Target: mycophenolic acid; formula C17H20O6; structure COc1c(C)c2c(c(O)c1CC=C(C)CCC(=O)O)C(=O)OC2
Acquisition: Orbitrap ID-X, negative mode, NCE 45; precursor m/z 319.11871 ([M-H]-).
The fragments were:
95.04994	56	C6H7O-
161.06026	60	C10H9O2-
173.06024	70	C11H9O2-
179.03438	171	C9H7O4-
191.03439	999	C10H7O4-
192.04217	380	C10H8O4-
201.09149	65	C13H13O2-
203.03444	127
205.04984	581	C11H9O4-
215.10700	85	C14H15O2-
231.06549	68	C13H11O4-
245.08113	144	C14H13O4-
